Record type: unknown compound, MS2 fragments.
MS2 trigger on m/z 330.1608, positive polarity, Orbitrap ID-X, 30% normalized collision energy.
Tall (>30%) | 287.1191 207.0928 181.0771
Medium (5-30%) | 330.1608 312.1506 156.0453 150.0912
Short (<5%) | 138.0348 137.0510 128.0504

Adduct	[M+H]+
Neutral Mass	329.1540
Precursor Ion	C18H21FN3O2+
Fragments	312.1506 C18H19FN3O+, 287.1191 C16H16FN2O2+, 207.0928 C11H12FN2O+, 181.0771 C9H10FN2O+, 150.0912 C9H12NO+
Neutral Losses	H2O (water) to 312.1506
Formula	C18H20FN3O2
Rdbe	10
Groups	amide, methoxy, aniline nitrogen, benzene ring, pyridine, piperazine, aryl fluoride
Smiles	COc1ccccc1N1CCN(C(=O)c2ccc(F)c(C)n2)CC1
